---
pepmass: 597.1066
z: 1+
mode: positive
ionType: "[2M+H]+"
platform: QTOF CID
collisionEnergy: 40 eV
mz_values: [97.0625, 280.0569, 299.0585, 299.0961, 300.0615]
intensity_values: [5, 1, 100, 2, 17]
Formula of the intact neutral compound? C12H9F3N4S
Main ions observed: 299.0585 C12H10F3N4S+, 97.0625 C4H7N3+
Exam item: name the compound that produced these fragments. 4-{[(4-methyl-4H-1,2,4-triazol-3-yl)methyl]sulfanyl}-2-(trifluoromethyl)benzonitrile
Compound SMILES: Cn1cnnc1CSc1ccc(C#N)c(C(F)(F)F)c1
